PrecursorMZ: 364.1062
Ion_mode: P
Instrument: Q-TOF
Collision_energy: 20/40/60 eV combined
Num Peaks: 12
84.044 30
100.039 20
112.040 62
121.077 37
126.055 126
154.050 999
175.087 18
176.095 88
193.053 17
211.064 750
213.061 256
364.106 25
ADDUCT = [M+H]+
NEUTRAL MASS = 363.0986
FORMULA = C17H18ClN3O4
PRECURSOR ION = C17H19ClN3O4+
RDBE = 10
SMILES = O=C(CCN1C(=O)CCC1=O)Nc1cc(N2CCCC2=O)ccc1Cl
